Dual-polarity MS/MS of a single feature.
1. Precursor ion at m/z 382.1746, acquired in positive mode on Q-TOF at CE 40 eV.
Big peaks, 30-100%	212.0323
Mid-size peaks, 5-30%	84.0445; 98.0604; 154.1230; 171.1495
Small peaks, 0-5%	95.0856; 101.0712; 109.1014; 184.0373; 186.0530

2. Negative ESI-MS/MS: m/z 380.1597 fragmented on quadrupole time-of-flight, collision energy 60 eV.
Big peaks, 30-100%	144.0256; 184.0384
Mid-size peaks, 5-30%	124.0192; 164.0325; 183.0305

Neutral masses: 381.1673 from 382.1746 as [M+H]+; 381.1670 from 380.1597 as [M-H]-.
Which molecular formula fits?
C19H22F3N3O2
Product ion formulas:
from the [M-H]- precursor, 184.0384 C9H5F3N-, 183.0305 C9H4F3N-, 144.0256 C9H3FN-, 124.0192 C9H2N-
What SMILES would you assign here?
C(C)(C)(C)C1NC(=O)CCC1NC(=O)c1cc2ccc(C(F)(F)F)cc2[nH]1
